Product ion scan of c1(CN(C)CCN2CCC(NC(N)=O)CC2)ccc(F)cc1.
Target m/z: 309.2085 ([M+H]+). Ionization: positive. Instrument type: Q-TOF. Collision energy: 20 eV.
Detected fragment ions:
peak_mz RA Annotation
109.046 5.6 C7H6F+
127.124 3.0 C7H15N2+
153.103 4.6 C8H13N2O+
166.103 60.1 C10H13FN+
170.130 100.0 C8H16N3O+
266.203 12.3 C15H25FN3+
292.183 7.2 C16H23FN3O+
309.209 71.7 C16H26FN4O+
Ion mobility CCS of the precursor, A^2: 168.5
